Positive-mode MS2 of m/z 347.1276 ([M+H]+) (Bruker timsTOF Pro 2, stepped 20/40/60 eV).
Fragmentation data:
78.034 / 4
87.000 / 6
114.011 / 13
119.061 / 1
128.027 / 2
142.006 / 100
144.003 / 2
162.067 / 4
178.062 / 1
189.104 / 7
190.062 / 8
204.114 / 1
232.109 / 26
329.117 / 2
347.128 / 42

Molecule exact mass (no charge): 346.1197. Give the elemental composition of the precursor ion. C17H20ClN4O2+. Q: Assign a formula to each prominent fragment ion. 190.062 C9H8N3O2+; 162.067 C8H8N3O+; 142.006 C6H5ClNO+; 114.011 C5H5ClN+; 78.034 C5H4N+. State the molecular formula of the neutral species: C17H19ClN4O2. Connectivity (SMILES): C1CCN(c2ccc(C(N)=O)cc2NC(=O)c2cc(Cl)cn2C)C1.
